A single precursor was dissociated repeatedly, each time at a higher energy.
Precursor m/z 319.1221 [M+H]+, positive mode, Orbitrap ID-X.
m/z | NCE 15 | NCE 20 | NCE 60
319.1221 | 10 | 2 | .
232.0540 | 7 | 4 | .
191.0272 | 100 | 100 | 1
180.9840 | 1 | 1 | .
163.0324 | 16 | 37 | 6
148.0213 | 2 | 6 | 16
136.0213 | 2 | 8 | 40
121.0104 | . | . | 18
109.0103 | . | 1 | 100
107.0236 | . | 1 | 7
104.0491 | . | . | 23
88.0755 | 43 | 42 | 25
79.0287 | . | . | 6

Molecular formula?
C15H18N4O2S
Can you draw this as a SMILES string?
Cc1nc(C#N)c(NCC(c2cccs2)N2CCOCC2)o1
